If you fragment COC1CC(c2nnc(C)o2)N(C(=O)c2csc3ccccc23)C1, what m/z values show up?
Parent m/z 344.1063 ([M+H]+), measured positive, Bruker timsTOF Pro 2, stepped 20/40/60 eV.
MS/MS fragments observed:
161.006:100[C9H5OS+] 133.011:17[C8H5S+] 89.039:10 260.075:3[C14H14NO2S+] 344.107:3[C17H18N3O3S+]
CCS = 253.3
